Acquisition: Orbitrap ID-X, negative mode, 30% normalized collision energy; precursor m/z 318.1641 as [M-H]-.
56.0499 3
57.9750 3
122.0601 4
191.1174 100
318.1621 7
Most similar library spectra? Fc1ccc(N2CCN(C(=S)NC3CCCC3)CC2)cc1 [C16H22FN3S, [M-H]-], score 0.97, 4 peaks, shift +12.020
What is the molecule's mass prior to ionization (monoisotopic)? 319.1718
Which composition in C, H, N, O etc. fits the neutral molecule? C17H25N3OS
From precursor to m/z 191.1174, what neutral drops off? C6H9NS
Connectivity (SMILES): COc1cccc(N2CCN(C(=S)NC3CCCC3)CC2)c1
